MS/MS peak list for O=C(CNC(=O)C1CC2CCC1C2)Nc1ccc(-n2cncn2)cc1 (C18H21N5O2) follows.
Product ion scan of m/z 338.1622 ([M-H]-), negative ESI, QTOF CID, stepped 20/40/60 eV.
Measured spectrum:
above 30% of base peak | 117.0444 [C7H5N2-]	159.0668 [C8H7N4-]	338.1619 [C18H20N5O2-]
5-30% | 178.0829	178.0879 [C10H12NO2-]	216.0886 [C10H10N5O-]
CCS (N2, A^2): 197.8
